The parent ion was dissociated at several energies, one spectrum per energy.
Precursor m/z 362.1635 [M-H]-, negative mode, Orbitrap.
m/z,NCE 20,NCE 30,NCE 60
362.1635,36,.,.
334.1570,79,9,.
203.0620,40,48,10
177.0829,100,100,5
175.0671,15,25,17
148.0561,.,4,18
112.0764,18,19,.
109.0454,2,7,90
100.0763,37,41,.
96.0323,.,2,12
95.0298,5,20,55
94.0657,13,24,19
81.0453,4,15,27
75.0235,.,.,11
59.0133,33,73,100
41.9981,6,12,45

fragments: 175.0671 C10H8FN2-; 112.0764 C6H10NO-; 109.0454 C7H6F-; 100.0763 C5H10NO-; 95.0298 C6H4F-; 94.0657 C6H8N-; 81.0453 C4H5N2-; 75.0235 C6H3-
formula: C17H22FN5O3
smiles: Cc1c(NC(=O)N2CC(C)OC(CO)C2)nnn1Cc1cccc(F)c1
